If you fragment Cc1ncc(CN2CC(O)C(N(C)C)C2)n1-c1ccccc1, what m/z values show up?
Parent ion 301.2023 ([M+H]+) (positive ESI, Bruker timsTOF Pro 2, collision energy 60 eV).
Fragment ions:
strong (>30%): 118.066 159.092 [C10H11N2+] 91.055 117.058
medium (5-30%): 130.066 100.076 [C5H10NO+] 103.054 72.081 [C4H10N+] 171.092 [C11H11N2+] 99.092 [C5H11N2+] 77.038 [C6H5+] 70.065 [C4H8N+] 98.060 [C5H8NO+] 82.065 [C5H8N+] 83.060 [C4H7N2+] 71.073 [C4H9N+]
weak (<5%): 84.068 [C4H8N2+] 104.050 144.081 132.081
CCS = 172.9
